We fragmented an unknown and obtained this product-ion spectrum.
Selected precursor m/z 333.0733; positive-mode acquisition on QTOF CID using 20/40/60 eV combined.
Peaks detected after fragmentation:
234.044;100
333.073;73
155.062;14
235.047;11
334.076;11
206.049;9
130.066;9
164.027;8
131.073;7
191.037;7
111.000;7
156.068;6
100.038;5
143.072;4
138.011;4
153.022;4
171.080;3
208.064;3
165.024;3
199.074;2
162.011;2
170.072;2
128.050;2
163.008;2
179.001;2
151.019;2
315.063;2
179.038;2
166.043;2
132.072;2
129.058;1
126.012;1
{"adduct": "[M+H]+", "formula": "C13H12ClF3N4O", "smiles": "Cc1cn(-c2ccc(Cl)cc2)nc1NC(=O)NCC(F)(F)F", "name": "1-[1-(4-chlorophenyl)-4-methyl-1H-pyrazol-3-yl]-3-(2,2,2-trifluoroethyl)urea"}
